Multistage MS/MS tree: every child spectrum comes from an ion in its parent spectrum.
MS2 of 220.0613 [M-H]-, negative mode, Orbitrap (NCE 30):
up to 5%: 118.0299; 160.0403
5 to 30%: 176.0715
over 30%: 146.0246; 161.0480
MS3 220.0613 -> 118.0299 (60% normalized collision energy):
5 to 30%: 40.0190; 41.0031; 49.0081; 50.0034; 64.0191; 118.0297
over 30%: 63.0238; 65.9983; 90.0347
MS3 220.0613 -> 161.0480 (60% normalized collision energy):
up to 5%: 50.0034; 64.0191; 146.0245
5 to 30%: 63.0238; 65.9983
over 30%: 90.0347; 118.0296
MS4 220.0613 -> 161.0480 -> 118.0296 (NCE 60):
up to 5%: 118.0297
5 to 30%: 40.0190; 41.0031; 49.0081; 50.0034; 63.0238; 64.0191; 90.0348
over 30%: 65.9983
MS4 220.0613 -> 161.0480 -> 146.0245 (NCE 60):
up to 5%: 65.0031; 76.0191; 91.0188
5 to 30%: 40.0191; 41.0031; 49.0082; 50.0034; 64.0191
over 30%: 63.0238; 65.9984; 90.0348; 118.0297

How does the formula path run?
C11H10NO4- -(C2H3O2)-> C9H7NO2- -(C2H3O)-> C7H4NO-
C11H10NO4- -(C2H3O2)-> C9H7NO2- -(CH3)-> C8H4NO2-
{"formula": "C11H11NO4", "class": "Organoheterocyclic compounds / Indoles and derivatives", "smiles": "COc1cc2cc(C(=O)O)[nH]c2cc1OC"}
